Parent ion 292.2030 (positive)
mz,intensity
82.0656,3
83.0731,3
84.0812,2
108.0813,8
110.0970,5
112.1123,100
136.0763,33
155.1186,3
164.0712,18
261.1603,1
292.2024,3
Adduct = [M+H]+
Candidate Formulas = C13H26FN3O3 (-0.3 ppm), C16H25N3O2 (+3.6 ppm), C9H22FN9O (+8.9 ppm); 9 CHNOPSFCl formulas within 10 ppm
Formula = C16H25N3O2
Smiles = C(c1nc(C)c(C(=O)NCC2CCN(C)CC2)o1)C1CC1
Instrument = Bruker timsTOF Pro 2
Collision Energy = 40 eV
Ccs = 175.1
